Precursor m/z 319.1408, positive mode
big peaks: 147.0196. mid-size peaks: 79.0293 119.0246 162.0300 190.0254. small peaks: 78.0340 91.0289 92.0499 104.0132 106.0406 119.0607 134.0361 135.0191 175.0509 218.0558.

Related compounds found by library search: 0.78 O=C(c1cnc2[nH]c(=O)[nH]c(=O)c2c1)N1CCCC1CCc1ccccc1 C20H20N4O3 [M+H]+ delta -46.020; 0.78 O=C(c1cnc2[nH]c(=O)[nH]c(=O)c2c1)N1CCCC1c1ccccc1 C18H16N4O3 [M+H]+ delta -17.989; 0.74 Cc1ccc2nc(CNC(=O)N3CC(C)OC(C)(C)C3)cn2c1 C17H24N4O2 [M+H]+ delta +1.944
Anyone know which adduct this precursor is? [M+H]+
Determine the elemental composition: C15H18N4O4
Proposed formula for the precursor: C15H19N4O4+
Annotation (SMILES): CCn1c(=O)[nH]c(=O)c2cc(C(=O)NCC3CCOC3)cnc21
Instrument: Bruker timsTOF Pro 2
Collision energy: 60 eV
Collision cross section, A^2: 179.5
